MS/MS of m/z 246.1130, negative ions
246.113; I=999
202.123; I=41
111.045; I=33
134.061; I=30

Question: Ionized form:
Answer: [M-H]-
Question: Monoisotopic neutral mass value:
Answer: 247.1208
Question: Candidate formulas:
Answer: C9H18ClN5O (+1.2 ppm), C8H18N5O2P (+1.9 ppm), C14H17NO3 (-2.3 ppm), C7H14FN7O2 (+3.9 ppm); 6 CHNOPSFCl formulas within 5 ppm
Question: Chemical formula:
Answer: C14H17NO3
Question: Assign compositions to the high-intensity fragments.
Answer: 202.123 C13H16NO-; 111.045 C6H7O2-
Question: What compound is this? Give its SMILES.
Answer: Cc1cccc(C(=O)NC2CCC(C(=O)O)C2)c1
Question: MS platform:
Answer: Orbitrap ID-X
Question: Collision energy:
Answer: NCE 20
